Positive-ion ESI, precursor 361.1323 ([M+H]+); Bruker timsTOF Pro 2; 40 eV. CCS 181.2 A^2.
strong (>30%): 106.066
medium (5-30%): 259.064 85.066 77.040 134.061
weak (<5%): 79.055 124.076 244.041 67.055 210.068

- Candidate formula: C19H21ClN2O3
- Enter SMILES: CCc1ccnc(C(=O)Nc2cc(Cl)ccc2OCC2CCCO2)c1
